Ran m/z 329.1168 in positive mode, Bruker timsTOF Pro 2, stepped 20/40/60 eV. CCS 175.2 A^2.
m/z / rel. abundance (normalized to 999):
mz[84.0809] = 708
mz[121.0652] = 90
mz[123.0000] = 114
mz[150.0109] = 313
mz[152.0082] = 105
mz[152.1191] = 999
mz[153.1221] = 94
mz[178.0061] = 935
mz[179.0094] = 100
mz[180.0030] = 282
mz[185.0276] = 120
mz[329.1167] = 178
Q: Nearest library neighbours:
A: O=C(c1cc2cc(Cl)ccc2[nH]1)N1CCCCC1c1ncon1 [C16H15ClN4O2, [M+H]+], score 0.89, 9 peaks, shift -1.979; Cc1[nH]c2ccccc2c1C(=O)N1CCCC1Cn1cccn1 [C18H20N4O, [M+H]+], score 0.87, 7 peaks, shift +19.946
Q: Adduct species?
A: [M+H]+
Q: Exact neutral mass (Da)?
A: 328.1091
Q: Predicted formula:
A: C17H17ClN4O
Q: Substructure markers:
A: 84.0809 = tetrahydropyridinium (piperidine type)
Q: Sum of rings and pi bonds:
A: 11
Q: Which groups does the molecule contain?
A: amide, benzene ring, indole, piperidine, pyrazole, aryl chloride
Q: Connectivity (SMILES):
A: O=C(c1c[nH]c2cc(Cl)ccc12)N1CCCC(n2cccn2)C1
